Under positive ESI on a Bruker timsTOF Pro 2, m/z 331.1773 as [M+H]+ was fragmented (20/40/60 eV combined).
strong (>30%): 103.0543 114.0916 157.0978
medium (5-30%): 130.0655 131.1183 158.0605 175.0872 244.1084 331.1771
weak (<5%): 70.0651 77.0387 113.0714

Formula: C17H22N4O3
Smiles: O=C(NCCN1CCOCC1)NCc1coc(-c2ccccc2)n1
Name: 1-[2-(morpholin-4-yl)ethyl]-3-[(2-phenyl-1,3-oxazol-4-yl)methyl]urea
